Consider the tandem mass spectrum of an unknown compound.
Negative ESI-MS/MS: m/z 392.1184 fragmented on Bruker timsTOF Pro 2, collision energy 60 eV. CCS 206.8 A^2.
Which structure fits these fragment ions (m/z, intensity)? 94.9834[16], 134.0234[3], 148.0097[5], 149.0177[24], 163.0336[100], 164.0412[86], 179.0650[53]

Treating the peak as [M-H]- leaves a neutral of 392.1184 + 1.0073 = 393.1257 Da.
Of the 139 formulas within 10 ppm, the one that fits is C20H19N5O2S (-0.7 ppm, RDBE 14).
Product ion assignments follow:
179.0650 C9H11N2S-, loss of C11H7N3O2
164.0412 C8H8N2S-, loss of C12H10N3O2
163.0336 C8H7N2S-, loss of C12H11N3O2
149.0177 C7H5N2S-, loss of C13H13N3O2
148.0097 C7H4N2S-, loss of C13H14N3O2
Fragment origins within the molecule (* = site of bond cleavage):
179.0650 *c1cc2c(C(C)C)nn(C)c2s1
It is 1-methyl-3-(propan-2-yl)-N-[3-(pyridazin-3-yloxy)phenyl]-1H-thieno[2,3-c]pyrazole-5-carboxamide, C20H19N5O2S; SMILES string CC(C)c1nn(C)c2sc(C(=O)Nc3cccc(Oc4cccnn4)c3)cc12.
